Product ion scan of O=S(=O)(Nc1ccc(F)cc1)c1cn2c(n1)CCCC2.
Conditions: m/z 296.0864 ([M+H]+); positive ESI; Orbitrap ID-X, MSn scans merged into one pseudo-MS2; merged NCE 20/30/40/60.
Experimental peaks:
55.054 = 160 <C4H7+>, 81.045 = 55 <C4H5N2+>, 82.065 = 344, 83.029 = 64, 84.037 = 98, 109.076 = 62 <C6H9N2+>, 111.048 = 326, 121.076 = 99 <C7H9N2+>, 123.092 = 183 <C7H11N2+>, 137.071 = 202, 203.049 = 1000, 296.086 = 267 <C13H15FN3O2S+>
